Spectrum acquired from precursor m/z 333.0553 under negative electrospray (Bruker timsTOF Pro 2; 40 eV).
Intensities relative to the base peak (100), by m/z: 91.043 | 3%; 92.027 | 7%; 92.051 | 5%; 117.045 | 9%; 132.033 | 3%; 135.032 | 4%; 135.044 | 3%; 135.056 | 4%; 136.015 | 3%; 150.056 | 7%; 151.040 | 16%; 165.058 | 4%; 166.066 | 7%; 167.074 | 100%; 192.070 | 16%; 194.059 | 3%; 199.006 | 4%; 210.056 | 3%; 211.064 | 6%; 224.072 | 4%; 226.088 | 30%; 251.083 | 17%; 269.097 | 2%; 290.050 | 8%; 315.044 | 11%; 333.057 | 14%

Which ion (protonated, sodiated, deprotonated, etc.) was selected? [M-H]-. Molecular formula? C15H14N2O5S. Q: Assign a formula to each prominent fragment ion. 315.044 C15H11N2O4S-; 290.050 C14H12NO4S-; 117.045 C7H5N2-; 92.051 C6H6N-; 92.027 C6H4O-. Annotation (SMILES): COC(=O)c1ccc(S(=O)(=O)Nc2ccccc2C(N)=O)cc1. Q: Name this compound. methyl 4-[(2-carbamoylphenyl)sulfamoyl]benzoate.
